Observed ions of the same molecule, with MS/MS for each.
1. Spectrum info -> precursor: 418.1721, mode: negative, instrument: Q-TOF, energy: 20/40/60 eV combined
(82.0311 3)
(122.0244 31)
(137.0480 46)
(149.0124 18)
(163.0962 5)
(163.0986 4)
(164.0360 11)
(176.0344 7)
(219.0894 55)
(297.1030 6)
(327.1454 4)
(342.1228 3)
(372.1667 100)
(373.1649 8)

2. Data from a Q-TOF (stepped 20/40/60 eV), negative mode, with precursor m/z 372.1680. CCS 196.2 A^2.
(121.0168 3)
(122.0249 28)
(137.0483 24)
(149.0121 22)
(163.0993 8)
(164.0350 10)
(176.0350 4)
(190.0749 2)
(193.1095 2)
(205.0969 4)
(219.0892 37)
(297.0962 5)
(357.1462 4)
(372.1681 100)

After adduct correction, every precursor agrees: 373.1739 from 418.1721 as [M+HCOO]-; 373.1753 from 372.1680 as [M-H]-.
{"formula": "C18H23N5O4", "fragments": "from the [M+HCOO]- precursor, 372.1667 C18H22N5O4-; 219.0894 C10H11N4O2-; 176.0344 C9H6NO3-; 164.0360 C8H6NO3-; 163.0986 C8H11N4-", "smiles": "COc1ccc(NC(=O)NC2CCN(c3cc(C)nn3C)C2=O)cc1OC"}
